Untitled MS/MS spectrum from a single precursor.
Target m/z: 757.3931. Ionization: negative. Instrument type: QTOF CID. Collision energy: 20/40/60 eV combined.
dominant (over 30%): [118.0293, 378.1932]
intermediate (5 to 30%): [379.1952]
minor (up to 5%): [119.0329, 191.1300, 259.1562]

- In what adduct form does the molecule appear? [2M-H]-
- What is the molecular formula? C21H25N5O2
- Proper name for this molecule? 4-({1-[3-(5-cyclopropyl-1H-1,2,4-triazol-3-yl)piperidin-1-yl]-2-methyl-1-oxopropan-2-yl}oxy)benzonitrile
- Any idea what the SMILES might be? C1(c2nc(C3CCCN(C(=O)C(C)(C)Oc4ccc(C#N)cc4)C3)n[nH]2)CC1
